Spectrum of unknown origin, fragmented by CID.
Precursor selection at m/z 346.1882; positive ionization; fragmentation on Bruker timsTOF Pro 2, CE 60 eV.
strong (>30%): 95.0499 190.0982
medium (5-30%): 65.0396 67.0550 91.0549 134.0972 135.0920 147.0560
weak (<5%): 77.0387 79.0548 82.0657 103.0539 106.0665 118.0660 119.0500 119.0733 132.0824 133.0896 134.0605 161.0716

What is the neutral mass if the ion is [M+H]+? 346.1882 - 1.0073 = 345.1809 Da.
Searched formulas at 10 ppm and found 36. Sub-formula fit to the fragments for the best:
C17H23N5O3 +2.4 ppm, 100%
C15H20FN9 -4.8 ppm, 100%
C11H24N9O2P +5.4 ppm, 100%
C12H21F2N9O -8.1 ppm, 100%
C22H23N3O -9.2 ppm, 100%
Coverage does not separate C17H23N5O3 from C15H20FN9; the formula is C17H23N5O3 (+2.4 ppm, RDBE 9).
Product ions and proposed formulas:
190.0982 C10H12N3O+, loss of C7H12N2O2
147.0560 C8H7N2O+, loss of C9H17N3O2
135.0920 C8H11N2+, loss of C9H13N3O3
118.0660 C8H8N+, loss of C9H16N4O3
95.0499 C6H7O+, loss of C11H17N5O2
67.0550 C5H7+, loss of C12H17N5O3
65.0396 C5H5+, loss of C12H19N5O3
Q: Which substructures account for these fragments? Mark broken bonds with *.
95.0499 *C(C)c1ccco1
Everything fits CC(NC(=O)CN1CCCC(c2cc(C(N)=O)[nH]n2)C1)c1ccco1, a C17H23N5O3 molecule.
